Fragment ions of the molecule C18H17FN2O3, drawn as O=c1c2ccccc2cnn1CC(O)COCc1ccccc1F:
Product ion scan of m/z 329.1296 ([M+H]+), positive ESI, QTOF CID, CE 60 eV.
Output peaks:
m/z (Th);int;Ion
83.0292;0.21;
89.0387;0.03;C7H5+
104.0498;0.05;
109.0451;1.00;C7H6F+
132.0449;0.06;
147.0561;0.06;
159.0557;0.04;C9H7N2O+
CCS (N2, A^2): 167.7
